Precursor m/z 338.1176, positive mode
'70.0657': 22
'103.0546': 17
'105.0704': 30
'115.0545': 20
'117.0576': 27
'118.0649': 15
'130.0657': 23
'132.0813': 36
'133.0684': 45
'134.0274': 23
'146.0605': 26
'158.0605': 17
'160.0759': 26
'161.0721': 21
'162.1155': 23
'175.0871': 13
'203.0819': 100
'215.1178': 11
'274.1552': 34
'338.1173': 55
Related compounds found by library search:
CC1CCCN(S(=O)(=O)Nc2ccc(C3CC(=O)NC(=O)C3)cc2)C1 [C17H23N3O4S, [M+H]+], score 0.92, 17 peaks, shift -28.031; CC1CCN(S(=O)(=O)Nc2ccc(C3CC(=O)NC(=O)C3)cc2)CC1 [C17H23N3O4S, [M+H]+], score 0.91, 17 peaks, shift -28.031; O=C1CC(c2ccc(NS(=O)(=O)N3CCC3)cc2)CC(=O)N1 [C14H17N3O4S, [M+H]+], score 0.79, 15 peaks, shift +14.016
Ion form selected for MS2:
[M+H]+
What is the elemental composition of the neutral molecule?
C15H19N3O4S
Identify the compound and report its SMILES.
O=C1CC(c2ccc(NS(=O)(=O)N3CCCC3)cc2)CC(=O)N1
Name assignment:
N-[4-(2,6-dioxopiperidin-4-yl)phenyl]pyrrolidine-1-sulfonamide
Which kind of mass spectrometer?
Bruker timsTOF Pro 2
CE:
20/40/60 eV combined
Collision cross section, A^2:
171.3
